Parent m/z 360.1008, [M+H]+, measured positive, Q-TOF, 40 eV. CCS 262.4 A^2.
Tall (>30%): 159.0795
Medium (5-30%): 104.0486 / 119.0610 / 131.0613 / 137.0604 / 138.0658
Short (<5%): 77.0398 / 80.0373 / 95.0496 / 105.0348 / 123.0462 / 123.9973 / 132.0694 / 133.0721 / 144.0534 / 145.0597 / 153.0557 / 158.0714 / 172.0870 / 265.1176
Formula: C17H17N3O4S
Smiles: COc1ccc(S(=O)(=O)Nc2cccc(-n3cccn3)c2)cc1OC
